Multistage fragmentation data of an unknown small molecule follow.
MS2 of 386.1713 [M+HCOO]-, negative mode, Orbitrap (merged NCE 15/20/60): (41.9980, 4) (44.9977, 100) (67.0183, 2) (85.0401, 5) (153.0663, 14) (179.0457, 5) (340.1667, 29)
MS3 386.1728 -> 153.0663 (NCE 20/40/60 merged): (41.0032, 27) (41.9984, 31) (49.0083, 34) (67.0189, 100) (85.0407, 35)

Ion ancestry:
C20H24N3O5- -(C13H15NO3)-> C7H9N2O2-
formula: C19H23N3O3
smiles: O=C(NCCNC(=O)N1CCCC1Cc1ccccc1)c1ccco1
